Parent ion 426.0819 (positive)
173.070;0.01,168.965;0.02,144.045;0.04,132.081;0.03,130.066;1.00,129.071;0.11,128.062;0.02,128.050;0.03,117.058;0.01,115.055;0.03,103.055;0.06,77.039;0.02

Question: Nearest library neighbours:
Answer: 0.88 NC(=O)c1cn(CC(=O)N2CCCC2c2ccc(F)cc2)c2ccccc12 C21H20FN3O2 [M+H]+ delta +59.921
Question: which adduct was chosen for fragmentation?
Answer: [M+H]+
Question: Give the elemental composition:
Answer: C21H20BrN3O2
Question: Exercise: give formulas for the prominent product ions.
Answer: 144.045 C9H6NO+, 132.081 C9H10N+, 130.066 C9H8N+, 129.071 C10H9+, 115.055 C9H7+, 103.055 C8H7+
Question: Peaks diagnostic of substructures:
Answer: 130.066 = indolylmethyl (quinolinium)
Question: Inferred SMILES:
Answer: NC(=O)c1cn(CC(=O)N2CCCC2c2cccc(Br)c2)c2ccccc12
Question: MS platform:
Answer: Bruker timsTOF Pro 2
Question: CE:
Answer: 60 eV
Question: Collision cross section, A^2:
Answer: 189.8
